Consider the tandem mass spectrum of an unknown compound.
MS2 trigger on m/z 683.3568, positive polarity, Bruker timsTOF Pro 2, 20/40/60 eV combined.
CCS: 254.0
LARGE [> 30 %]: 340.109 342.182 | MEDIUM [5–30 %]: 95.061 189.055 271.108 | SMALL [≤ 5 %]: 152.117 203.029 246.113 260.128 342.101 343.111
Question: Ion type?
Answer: [2M+H]+
Question: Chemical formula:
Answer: C19H23N3O3
Question: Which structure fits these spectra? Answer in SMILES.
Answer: C(C)(C)N(Cc1cnn(C)c1)C(=O)C1=Cc2cccc(OC)c2OC1
